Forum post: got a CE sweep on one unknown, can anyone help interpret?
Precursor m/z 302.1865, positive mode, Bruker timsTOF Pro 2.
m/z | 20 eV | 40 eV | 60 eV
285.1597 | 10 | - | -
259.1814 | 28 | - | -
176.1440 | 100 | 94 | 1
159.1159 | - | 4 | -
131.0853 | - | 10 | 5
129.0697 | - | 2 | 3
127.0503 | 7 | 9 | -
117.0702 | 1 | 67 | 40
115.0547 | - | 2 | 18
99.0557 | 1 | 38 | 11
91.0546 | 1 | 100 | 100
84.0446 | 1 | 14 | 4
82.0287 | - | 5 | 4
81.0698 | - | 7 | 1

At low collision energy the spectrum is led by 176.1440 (C12H18N+); at high energy, 91.0546 (C7H7+) takes over.
In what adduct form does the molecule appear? [M+H]+
Which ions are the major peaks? 259.1814 C16H23N2O+; 176.1440 C12H18N+; 131.0853 C10H11+; 117.0702 C9H9+; 115.0547 C9H7+; 99.0557 C4H7N2O+; 91.0546 C7H7+; 84.0446 C4H6NO+
Q: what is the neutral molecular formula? C17H23N3O2
Identify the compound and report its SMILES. NC(=O)NC1(C(=O)N2CCCC2CCc2ccccc2)CC1
Molecule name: {1-[2-(2-phenylethyl)pyrrolidine-1-carbonyl]cyclopropyl}urea
